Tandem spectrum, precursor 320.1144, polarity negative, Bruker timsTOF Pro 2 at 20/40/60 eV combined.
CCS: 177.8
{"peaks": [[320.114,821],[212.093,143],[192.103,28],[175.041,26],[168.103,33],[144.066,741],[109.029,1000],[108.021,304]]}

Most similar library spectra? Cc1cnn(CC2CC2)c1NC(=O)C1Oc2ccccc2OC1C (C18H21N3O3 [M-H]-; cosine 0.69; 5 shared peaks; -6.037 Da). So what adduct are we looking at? [M-H]-. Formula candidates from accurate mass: C14H19ClF3N3 (-0.9 ppm), C16H19NO6 (+1.4 ppm), C13H20FNO7 (-2.2 ppm); 46 CHNOPSFCl formulas within 10 ppm. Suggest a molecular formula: C16H19NO6. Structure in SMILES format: CC1Oc2ccccc2OC1C(=O)NC1(C(=O)O)CCOCC1.
